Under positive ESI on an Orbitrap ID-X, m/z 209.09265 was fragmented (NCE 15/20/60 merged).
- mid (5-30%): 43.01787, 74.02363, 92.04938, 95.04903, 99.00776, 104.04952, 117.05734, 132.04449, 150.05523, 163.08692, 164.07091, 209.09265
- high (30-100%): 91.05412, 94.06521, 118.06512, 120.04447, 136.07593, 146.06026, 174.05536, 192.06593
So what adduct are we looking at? [M+H]+. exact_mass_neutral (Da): 208.0848. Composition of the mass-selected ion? C10H13N2O3+. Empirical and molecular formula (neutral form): C10H12N2O3. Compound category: Organic oxygen compounds > Organooxygen compounds > Carbonyl compounds. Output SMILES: Nc1ccccc1C(=O)CC(N)C(=O)O.
